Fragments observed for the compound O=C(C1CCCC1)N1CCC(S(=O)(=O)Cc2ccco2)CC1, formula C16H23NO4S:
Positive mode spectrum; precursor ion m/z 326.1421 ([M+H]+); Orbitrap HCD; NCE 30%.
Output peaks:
- ≤ 5 %: 82.0648 / 326.1393
- 5–30 %: 97.0645
- > 30 %: 69.0696 / 81.0332 / 230.0846
